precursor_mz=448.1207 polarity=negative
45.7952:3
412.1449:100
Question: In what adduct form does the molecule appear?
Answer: [M+Cl]-
Question: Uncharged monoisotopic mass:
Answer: 413.1522
Question: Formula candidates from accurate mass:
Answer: C15H23F4N5O2S (+1.1 ppm), C19H25ClFN3O4 (-1.1 ppm), C20H23N5O3S (-2.1 ppm), C14H22F3N5O6 (-2.2 ppm), C12H22ClF2N9O3 (+2.6 ppm); 71 CHNOPSFCl formulas within 5 ppm
Question: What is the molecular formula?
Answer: C20H23N5O3S
Question: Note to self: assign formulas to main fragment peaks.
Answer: 412.1449 C20H22N5O3S-
Question: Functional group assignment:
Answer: amide, imide, tertiary amine, urea, benzene ring, piperidine, thiazole
Question: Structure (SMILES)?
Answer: Cc1csc(NC(=O)CN2CCC3(CC2)NC(=O)N(Cc2ccccc2)C3=O)n1
Question: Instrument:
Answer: Orbitrap ID-X
Question: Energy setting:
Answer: 15% (normalized)
